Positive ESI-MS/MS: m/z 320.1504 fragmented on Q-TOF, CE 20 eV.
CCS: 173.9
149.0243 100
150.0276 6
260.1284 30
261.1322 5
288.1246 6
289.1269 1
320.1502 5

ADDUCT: [M+H]+
CANDIDATE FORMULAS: C10H19ClFN9 (-1.5 ppm), C12H22ClF4N3 (-2.2 ppm), C17H21NO5 (+3.6 ppm), C14H25NO5S (-7.0 ppm); 34 CHNOPSFCl formulas within 10 ppm
FORMULA: C17H21NO5
PRECURSOR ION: C17H22NO5+
FRAGMENTS: 288.1246 C16H18NO4+; 260.1284 C15H18NO3+; 149.0243 C8H5O3+
NEUTRAL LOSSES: CH4O (methanol) to 288.1246
SMILES: COC(=O)C1(NC(=O)c2ccc3c(c2)OCO3)CCC(C)CC1
